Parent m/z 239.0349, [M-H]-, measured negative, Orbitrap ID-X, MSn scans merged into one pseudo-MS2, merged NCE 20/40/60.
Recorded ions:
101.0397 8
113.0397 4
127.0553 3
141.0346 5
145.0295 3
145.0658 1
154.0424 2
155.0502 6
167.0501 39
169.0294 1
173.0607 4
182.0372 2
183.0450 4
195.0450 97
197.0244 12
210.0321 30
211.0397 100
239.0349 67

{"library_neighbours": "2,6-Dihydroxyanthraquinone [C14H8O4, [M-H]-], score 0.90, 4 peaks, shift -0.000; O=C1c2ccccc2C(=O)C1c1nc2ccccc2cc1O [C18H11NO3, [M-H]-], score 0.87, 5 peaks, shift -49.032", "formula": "C14H8O4", "fragments": "211.0397 C13H7O3-, 210.0321 C13H6O3-, 195.0450 C13H7O2-, 183.0450 C12H7O2-, 167.0501 C12H7O-", "neutral_losses": "CO (carbon monoxide) to 211.0397", "rdbe": "11", "np_class": "Polyketides > Polycyclic aromatic polyketides > Anthraquinones and anthrones", "smiles": "O=C1c2ccccc2C(=O)c2c(O)cc(O)cc21", "name": "Xanthopurpurin", "main_genus": "Rubia"}
